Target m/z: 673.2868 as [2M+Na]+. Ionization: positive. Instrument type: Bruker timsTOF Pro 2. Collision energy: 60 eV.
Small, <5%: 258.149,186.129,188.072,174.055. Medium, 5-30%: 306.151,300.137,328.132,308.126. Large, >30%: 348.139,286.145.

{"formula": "C17H21F2NO3", "fragments": "328.132 C17H20FNNaO3+, 300.137 C16H20FNNaO2+, 258.149 C16H20NO2+", "smiles": "O=C(c1ccccc1OC(F)F)N1CCOC2(CCCCC2)C1"}
